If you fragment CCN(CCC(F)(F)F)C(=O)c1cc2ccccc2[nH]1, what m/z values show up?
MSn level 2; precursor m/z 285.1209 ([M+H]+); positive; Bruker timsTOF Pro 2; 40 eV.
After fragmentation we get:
strong (>30%): 116.050 120.026 [C4H4F2NO+] 140.033 [C4H5F3NO+] 144.045 [C9H6NO+]
medium (5-30%): 89.039
weak (<5%): 76.018 104.051
Ion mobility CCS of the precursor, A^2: 159.7
